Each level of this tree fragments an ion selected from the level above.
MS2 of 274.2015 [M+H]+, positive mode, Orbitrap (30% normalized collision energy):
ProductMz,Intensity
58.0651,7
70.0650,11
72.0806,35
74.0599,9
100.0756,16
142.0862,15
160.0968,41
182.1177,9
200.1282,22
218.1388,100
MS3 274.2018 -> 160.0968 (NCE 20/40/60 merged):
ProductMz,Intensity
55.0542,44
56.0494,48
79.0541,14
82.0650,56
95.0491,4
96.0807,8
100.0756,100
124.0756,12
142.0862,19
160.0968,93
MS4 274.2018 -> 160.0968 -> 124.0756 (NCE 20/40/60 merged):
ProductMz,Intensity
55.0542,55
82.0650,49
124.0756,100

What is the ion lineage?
C14H28NO4+ -(C7H14O)-> C7H14NO3+ -(H4O2)-> C7H10NO+
Question: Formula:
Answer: C14H27NO4
Question: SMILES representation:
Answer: CC(C)(C)OC(=O)CC1CC(CCN)OC(C)(C)O1
